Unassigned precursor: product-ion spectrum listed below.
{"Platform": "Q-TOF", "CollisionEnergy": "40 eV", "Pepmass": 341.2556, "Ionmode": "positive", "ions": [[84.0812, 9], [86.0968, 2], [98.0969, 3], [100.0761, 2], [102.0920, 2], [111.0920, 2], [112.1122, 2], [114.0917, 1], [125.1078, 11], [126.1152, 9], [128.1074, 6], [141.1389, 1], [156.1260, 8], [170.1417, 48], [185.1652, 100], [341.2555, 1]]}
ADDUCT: [M+H]+
NEUTRAL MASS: 340.2474
PRECURSOR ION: C17H33N4O3+
FRAGMENTS: 185.1652 C10H21N2O+; 170.1417 C9H18N2O+; 125.1078 C7H13N2+
FORMULA: C17H32N4O3
RDBE: 4
GROUPS: amide, alcohol, tertiary amine, piperazine
SMILES: CC(=O)N1CCN(C(=O)C(C)N2CCN(CC(C)O)C(C)C2)CC1
